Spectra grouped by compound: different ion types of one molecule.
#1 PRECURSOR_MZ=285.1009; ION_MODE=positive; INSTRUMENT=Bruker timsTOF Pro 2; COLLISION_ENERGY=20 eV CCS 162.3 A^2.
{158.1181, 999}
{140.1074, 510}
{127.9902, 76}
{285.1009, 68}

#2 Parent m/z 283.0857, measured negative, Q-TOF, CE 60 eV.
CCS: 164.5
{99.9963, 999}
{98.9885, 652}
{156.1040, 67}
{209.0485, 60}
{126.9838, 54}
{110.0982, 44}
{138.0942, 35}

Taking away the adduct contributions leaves 284.0936 from 285.1009 as [M+H]+, 284.0930 from 283.0857 as [M-H]-.
{"formula": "C13H17ClN2O3", "fragments": "from the [M-H]- precursor, 209.0485 C10H10ClN2O-; 156.1040 C8H14NO2-; 126.9838 C5H2ClNO-; 99.9963 C4H3ClN-; 98.9885 C4H2ClN-", "smiles": "O=C(O)CCC1CCCCN1C(=O)c1cc(Cl)c[nH]1"}
